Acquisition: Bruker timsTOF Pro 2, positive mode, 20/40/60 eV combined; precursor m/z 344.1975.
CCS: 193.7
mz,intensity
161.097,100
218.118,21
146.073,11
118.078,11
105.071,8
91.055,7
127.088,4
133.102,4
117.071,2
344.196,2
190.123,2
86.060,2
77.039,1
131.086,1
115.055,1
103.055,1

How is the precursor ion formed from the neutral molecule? [M+H]+
What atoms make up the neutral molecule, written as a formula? C19H25N3O3
Tentative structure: Cc1noc(C)c1N(C)C(=O)CNC(=O)c1ccc(C(C)(C)C)cc1
